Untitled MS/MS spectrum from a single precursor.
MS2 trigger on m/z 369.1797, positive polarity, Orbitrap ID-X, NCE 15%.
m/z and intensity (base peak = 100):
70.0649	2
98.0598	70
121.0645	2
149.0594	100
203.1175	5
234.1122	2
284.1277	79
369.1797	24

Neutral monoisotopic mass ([M+H]+): 369.1797 - 1.0073 = 368.1724 Da
Neutral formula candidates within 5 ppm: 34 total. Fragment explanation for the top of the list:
C15H25N6O3P -0.4 ppm, 100%
C16H25ClN6O2 -0.9 ppm, 100%
C14H21FN8O3 +1.0 ppm, 100%
C21H24N2O4 -3.2 ppm, 100%
Rather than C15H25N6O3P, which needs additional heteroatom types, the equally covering C21H24N2O4 is selected (-3.2 ppm, RDBE 11).
Fragment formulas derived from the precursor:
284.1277 C17H18NO3+, loss of C4H7NO
203.1175 C12H15N2O+, loss of C9H10O3
149.0594 C9H9O2+, loss of C12H16N2O2
98.0598 C5H8NO+, loss of C16H17NO3
Final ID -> c1(OCC)ccccc1C(=O)N(CN1CCCC1=O)c1ccccc1OC | C21H24N2O4
